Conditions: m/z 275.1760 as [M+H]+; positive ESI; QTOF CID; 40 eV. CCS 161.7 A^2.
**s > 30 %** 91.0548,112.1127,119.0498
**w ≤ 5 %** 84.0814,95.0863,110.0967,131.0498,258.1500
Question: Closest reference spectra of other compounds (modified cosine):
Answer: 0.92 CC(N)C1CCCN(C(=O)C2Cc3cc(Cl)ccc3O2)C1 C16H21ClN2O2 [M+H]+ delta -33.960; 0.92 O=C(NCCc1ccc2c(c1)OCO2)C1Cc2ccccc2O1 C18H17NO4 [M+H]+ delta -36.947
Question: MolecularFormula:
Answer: C16H22N2O2
Question: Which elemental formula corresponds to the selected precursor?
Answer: C16H23N2O2+
Question: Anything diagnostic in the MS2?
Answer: 91.0548 = benzyl/tropylium; 84.0814 = tetrahydropyridinium (piperidine type)
Question: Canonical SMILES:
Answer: CC(N)C1CCCN(C(=O)C2COc3ccccc32)C1
